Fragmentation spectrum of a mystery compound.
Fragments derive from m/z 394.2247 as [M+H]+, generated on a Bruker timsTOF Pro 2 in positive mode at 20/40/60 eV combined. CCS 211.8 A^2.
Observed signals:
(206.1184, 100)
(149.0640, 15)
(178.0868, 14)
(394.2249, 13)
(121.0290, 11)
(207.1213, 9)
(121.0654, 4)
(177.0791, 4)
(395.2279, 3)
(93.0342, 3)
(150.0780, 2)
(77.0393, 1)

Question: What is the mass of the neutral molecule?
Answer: 393.2165
Question: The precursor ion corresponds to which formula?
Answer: C22H28N5O2+
Question: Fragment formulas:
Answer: 206.1184 C12H16NO2+; 178.0868 C10H12NO2+; 121.0290 C7H5O2+
Question: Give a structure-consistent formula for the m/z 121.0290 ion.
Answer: C7H5O2+
Question: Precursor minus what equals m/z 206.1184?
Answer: C10H12N4
Question: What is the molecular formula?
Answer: C22H27N5O2
Question: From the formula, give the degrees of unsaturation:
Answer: 12
Question: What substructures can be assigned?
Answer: amide, tertiary amine, aniline nitrogen, nitrile, benzene ring, pyridine, piperazine
Question: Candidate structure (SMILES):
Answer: CCOc1cccc(C(=O)N(C)CCN2CCN(c3ccc(C#N)nc3)CC2)c1
